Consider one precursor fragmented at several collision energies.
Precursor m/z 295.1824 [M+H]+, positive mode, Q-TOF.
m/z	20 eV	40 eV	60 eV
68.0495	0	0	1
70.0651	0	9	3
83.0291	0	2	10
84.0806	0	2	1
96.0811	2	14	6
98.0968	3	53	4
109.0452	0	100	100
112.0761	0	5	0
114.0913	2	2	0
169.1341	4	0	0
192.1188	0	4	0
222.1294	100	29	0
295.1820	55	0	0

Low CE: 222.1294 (C13H17FNO+) most intense. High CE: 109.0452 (C7H6F+) most intense.
Question: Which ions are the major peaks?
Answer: 222.1294 C13H17FNO+; 109.0452 C7H6F+; 98.0968 C6H12N+; 96.0811 C6H10N+
Question: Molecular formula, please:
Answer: C16H23FN2O2
Question: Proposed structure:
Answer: CNC(=O)CCN1CCCC(OCc2ccccc2F)C1
